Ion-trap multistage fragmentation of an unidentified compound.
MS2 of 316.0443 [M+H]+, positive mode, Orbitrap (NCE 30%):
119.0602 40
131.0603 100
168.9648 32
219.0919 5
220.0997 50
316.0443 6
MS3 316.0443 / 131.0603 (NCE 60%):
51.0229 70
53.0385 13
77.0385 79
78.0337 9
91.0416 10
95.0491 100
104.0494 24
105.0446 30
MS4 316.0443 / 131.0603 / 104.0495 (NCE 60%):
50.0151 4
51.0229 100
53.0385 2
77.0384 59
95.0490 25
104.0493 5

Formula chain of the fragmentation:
C15H15BrN3+, minus C7H8BrN gives C8H7N2+, minus CHN gives C7H6N+
{"formula": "C15H14BrN3", "smiles": "Brc1ccc(CNCc2nc3ccccc3[nH]2)cc1"}
